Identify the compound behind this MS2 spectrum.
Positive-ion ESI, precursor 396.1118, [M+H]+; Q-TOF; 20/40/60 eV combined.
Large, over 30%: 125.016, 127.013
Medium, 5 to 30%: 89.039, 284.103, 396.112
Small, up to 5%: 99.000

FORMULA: C21H18ClN3O3
SMILES: Cc1cc(C(=O)Nc2ccc3c(c2)CCC(=O)N3Cc2ccc(Cl)cc2)on1
